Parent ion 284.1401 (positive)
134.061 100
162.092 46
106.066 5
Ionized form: [M+H]+. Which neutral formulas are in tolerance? C10H23Cl2N5 (-0.8 ppm), C16H17N3O2 (+2.6 ppm), C10H19F2N3O4 (-5.4 ppm); 20 CHNOPSFCl formulas within 10 ppm. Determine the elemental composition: C16H17N3O2. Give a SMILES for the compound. O=C(NC1CCCOC1c1ccncc1)c1ccccn1. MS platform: Bruker timsTOF Pro 2. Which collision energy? 40 eV. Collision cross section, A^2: 166.5.
